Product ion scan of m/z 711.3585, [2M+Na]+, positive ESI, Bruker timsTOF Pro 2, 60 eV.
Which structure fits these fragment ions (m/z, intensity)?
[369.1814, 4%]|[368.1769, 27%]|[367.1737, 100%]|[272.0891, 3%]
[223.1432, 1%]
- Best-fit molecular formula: C18H24N4O3
- MS2 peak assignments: 367.1737 C18H24N4NaO3+
- Suggested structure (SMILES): CCN(CC1CCOC1)C(=O)CCNC(=O)c1[nH]nc2ccccc12
